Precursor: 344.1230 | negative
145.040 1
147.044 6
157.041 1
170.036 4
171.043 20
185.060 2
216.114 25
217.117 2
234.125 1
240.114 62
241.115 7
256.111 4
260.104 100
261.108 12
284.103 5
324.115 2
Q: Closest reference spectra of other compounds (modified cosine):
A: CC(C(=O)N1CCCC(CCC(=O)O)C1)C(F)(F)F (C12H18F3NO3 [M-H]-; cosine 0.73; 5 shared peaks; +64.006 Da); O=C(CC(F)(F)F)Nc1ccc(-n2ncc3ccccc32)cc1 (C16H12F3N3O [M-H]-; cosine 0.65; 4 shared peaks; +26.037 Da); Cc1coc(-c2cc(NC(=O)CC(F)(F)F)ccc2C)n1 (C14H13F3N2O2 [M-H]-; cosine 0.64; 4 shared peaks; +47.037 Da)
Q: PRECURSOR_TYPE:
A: [M-H]-
Q: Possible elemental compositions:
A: C15H18F3N3O3 (+0.7 ppm), C12H23Cl2F2N5 (+1.2 ppm), C10H21F2N5O4S (+5.9 ppm); 67 CHNOPSFCl formulas within 10 ppm
Q: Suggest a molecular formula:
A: C15H18F3N3O3
Q: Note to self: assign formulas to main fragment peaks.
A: 260.104 C13H14N3O3-; 240.114 C14H14N3O-; 216.114 C12H14N3O-
Q: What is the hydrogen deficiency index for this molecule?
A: 7
Q: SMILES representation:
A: O=C(CC(F)(F)F)NCC1CCCN(c2cccc(C(=O)O)n2)C1
Q: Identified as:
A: 6-{3-[(3,3,3-trifluoropropanamido)methyl]piperidin-1-yl}pyridine-2-carboxylic acid
Q: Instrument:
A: Bruker timsTOF Pro 2
Q: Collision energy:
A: 40 eV
Q: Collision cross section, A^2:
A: 185.5
